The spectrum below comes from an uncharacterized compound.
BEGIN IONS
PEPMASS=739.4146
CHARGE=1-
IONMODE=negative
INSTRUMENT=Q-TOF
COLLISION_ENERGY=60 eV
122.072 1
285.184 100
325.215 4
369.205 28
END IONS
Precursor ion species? [2M-H]-
Formula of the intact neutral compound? C19H26N6O2
What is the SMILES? CC(C)(C)c1cc(N2CCC(c3nncn3C3CC3)CC2)nc(C(=O)O)n1
